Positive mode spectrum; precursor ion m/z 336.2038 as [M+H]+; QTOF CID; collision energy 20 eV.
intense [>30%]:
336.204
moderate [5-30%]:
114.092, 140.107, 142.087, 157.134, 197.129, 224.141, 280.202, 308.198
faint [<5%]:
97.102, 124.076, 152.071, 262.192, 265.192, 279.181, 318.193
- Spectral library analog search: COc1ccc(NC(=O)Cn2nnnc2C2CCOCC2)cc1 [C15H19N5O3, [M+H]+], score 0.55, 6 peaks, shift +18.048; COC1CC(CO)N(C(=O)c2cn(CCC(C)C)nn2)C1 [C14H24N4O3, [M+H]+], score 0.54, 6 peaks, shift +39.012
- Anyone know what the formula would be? C16H25N5O3
- Ion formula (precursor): C16H26N5O3+
- Major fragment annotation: 318.193 C16H24N5O2+, 279.181 C14H23N4O2+, 157.134 C8H17N2O+, 152.071 C8H10NO2+, 140.107 C8H14NO+, 124.076 C7H10NO+, 114.092 C6H12NO+
- Report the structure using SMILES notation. CCC1(CC)CNC(=O)C1NC(=O)c1cn(C2CCOCC2)nn1
